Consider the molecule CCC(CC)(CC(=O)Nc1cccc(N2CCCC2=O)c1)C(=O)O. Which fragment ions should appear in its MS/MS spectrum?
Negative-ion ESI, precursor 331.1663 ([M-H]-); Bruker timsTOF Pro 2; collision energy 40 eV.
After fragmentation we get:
major	175.088 [C10H11N2O-]
moderate	111.082 [C7H11O-] 287.178 [C17H23N2O2-]
minor	126.032 [C6H6O3-] 147.092 [C9H11N2-] 155.071 [C8H11O3-] 157.077 [C10H9N2-] 284.118 [C16H16N2O3-]
Collision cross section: 187.1
